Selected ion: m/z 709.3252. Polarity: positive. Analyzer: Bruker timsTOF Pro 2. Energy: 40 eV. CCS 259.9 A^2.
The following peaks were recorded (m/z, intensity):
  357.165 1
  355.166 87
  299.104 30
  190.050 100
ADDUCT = [2M+H]+
FORMULA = C20H22N2O4
SMILES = CC(C)(C)c1ccc(O)c(NC(=O)c2cccc(N3CCOC3=O)c2)c1
